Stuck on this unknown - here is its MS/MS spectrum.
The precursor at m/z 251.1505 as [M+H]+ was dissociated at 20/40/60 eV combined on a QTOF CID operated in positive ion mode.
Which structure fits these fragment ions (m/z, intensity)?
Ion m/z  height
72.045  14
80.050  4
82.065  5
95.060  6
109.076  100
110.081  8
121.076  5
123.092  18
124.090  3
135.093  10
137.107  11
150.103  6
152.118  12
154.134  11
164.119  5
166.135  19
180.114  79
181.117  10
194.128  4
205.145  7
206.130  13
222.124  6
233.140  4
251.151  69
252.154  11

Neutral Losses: CH3NO (formamide (or NH3 + CO)) to 206.130
Formula: C12H18N4O2
Smiles: Cn1ncc2c1CCCN(C(=O)C1(O)CNC1)C2
